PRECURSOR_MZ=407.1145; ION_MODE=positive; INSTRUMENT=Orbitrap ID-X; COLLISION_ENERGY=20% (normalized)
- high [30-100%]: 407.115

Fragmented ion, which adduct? [M+H]+. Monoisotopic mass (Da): 406.1075. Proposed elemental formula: C19H17F3N4OS. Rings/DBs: 12.
